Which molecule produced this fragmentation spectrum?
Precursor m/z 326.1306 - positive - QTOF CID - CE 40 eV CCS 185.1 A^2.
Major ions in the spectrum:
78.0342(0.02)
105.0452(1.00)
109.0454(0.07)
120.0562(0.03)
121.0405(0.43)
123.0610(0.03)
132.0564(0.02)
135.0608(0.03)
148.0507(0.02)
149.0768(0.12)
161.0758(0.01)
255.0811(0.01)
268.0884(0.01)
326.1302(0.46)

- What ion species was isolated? [M+H]+
- What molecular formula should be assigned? C18H16FN3O2
- Which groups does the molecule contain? benzene ring, pyridine, aryl fluoride
- Write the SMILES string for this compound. Fc1ccc(C2(c3nc(-c4cccnc4)no3)CCOCC2)cc1
